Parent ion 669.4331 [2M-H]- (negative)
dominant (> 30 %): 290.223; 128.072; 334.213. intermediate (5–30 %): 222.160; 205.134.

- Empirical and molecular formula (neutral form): C18H29N3O3
- Determine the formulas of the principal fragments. 334.213 C18H28N3O3-, 290.223 C17H28N3O-, 222.160 C12H20N3O-, 205.134 C12H17N2O-, 128.072 C6H10NO2-
- Compound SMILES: Cc1nn(CC(C)C)c(C)c1CCC(=O)N1CCCC(C(=O)O)C1
- Instrument: Bruker timsTOF Pro 2
- CE: 60 eV
- Collision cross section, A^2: 259.9
